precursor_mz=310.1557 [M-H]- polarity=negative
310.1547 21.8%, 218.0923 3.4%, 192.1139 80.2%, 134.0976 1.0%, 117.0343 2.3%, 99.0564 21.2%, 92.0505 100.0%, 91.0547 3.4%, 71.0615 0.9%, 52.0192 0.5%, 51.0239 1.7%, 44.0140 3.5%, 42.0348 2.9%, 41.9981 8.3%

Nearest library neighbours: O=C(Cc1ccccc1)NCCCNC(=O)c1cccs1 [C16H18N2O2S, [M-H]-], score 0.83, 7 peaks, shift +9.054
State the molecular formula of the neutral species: C18H21N3O2
Which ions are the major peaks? 192.1139 C10H14N3O-, 99.0564 C4H7N2O-, 92.0505 C6H6N-, 44.0140 CH2NO-, 41.9981 CNO-
Which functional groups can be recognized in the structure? amide, benzene ring, pyridine
What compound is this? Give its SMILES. Cc1ccc(C(=O)NCCCNC(=O)Cc2ccccc2)cn1
Instrument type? Orbitrap ID-X, MSn scans merged into one pseudo-MS2
CE: NCE 20/30/40/60 merged
